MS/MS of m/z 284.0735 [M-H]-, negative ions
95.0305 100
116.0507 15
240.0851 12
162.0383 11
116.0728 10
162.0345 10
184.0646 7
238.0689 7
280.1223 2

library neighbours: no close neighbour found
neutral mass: 285.0801
formula: C16H12FNO3
precursor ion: C16H11FNO3-
fragments: 240.0851 C15H11FNO-, 116.0507 C8H6N-, 95.0305 C6H4F-
neutral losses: CO2 (carbon dioxide) to 240.0851
smiles: O=C(O)c1ccc2c(c1)CCN2C(=O)c1cccc(F)c1
instrument: Bruker timsTOF Pro 2
collision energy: 40 eV
ccs: 173.4
